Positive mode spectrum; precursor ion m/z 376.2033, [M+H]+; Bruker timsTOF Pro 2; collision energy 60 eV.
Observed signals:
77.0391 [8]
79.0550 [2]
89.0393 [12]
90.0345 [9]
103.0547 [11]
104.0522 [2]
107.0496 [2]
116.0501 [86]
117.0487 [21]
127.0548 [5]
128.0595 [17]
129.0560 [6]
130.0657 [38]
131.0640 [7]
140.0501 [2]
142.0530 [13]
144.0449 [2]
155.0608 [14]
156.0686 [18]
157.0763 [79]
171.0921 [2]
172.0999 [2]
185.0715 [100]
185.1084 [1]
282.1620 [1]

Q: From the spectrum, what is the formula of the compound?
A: C23H25N3O2
Q: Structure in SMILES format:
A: Cc1ccn(-c2ccc(C(=O)N3CCC(COc4ccccc4)CC3)cc2)n1
